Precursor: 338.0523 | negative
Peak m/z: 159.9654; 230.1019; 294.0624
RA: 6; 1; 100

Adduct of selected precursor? [M-H]-
So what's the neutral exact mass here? 339.0599
What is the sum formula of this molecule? C15H17NO4S2
Write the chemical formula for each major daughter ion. 294.0624 C14H16NO2S2-; 159.9654 C5H4O2S2-
Observed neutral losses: CO2 (carbon dioxide) to 294.0624
Connectivity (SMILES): Cc1cc(S(=O)(=O)N(C)c2cccc(C)c2C)sc1C(=O)O
Compound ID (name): 5-[(2,3-dimethylphenyl)(methyl)sulfamoyl]-3-methylthiophene-2-carboxylic acid
Instrument: Bruker timsTOF Pro 2
CE: 20 eV
Collision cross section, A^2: 250.6
